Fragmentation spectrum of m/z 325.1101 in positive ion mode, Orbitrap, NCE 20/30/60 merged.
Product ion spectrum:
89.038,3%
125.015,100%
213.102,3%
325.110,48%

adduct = [M+H]+
neutral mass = 324.1029
candidate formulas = C18H17N2O2P (+0.2 ppm), C19H17ClN2O (-0.4 ppm), C9H15ClF2N8O (+0.9 ppm), C9H14F6N4O2 (+2.2 ppm), C7H19F3N6OS2 (+4.4 ppm); 33 CHNOPSFCl formulas within 5 ppm
formula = C19H17ClN2O
fragments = 125.015 C7H6Cl+
smiles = Cc1ccc(-c2ccc(=O)n(Cc3ccccc3Cl)n2)c(C)c1
